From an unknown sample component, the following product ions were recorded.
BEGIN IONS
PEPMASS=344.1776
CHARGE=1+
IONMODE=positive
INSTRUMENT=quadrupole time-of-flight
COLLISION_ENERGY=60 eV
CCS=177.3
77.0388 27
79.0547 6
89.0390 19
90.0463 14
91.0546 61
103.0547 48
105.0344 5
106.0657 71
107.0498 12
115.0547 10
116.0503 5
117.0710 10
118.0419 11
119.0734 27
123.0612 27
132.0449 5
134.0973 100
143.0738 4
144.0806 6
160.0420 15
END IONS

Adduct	[M+H]+
Precursor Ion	C19H23FN3O2+
Fragments	144.0806 C10H10N+; 123.0612 C8H8F+; 119.0734 C8H9N+; 103.0547 C8H7+; 91.0546 C7H7+; 89.0390 C7H5+; 79.0547 C6H7+; 77.0388 C6H5+
Diagnostic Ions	91.0546 = benzyl/tropylium; 77.0388 = phenyl
Formula	C19H22FN3O2
Smiles	c1ccc(F)cc1CCNC(=O)NCc1ccc(C(=O)NCC)cc1
Name	N-ethyl-4-[({[2-(3-fluorophenyl)ethyl]carbamoyl}amino)methyl]benzamide
